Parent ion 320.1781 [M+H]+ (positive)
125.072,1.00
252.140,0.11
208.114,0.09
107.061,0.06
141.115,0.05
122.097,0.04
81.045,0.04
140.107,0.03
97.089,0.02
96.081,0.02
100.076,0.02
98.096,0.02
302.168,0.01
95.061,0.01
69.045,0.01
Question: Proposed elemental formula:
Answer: C17H22FN3O2
Question: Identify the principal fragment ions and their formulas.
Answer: 252.140 C14H19FNO2+; 208.114 C12H15FNO+; 141.115 C8H15NO+; 140.107 C8H14NO+; 81.045 C4H5N2+
Question: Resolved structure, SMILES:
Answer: OC(CN1CCC(Oc2ccc(F)cc2)CC1)Cn1cccn1
Question: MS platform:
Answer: Bruker timsTOF Pro 2
Question: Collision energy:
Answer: 40 eV
